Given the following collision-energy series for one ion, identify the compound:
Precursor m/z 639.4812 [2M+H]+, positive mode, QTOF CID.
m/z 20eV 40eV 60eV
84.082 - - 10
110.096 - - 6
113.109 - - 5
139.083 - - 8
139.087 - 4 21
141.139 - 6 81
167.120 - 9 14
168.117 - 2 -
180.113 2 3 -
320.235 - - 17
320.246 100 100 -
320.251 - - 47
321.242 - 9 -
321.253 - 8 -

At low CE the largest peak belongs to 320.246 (C17H30N5O+); by high CE, 141.139 (C8H17N2+) is largest.
1. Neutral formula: C17H29N5O
2. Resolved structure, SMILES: Cc1nn(C(C)C)c(C)c1NC(=O)N1C2CCC1CN(C)CC2
